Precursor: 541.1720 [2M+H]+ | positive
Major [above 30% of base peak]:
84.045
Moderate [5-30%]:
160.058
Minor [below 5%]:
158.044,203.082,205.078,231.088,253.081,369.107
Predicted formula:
C12H12F2N2O3
Assigned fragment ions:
84.045 C4H6NO+
Compound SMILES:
O=C1CCC(C(=O)Nc2ccc(OC(F)F)cc2)N1
Any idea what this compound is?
N-[4-(difluoromethoxy)phenyl]-5-oxopyrrolidine-2-carboxamide
Instrument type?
Bruker timsTOF Pro 2
CE:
60 eV
Collision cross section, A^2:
212.8
